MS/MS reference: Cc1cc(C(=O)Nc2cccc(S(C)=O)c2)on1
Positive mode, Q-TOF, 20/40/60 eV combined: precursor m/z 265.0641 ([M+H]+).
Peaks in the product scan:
265.065(100) 250.041(63) 248.061(4) 209.015(13) 202.074(14) 182.028(9) 161.048(19) 156.049(5) 133.053(9) 123.998(7) 119.037(8) 110.024(16) 105.057(10) 104.050(14) 96.003(7) 93.058(6) 84.044(10) 82.029(51) 77.039(7)
Ion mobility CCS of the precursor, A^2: 164.4
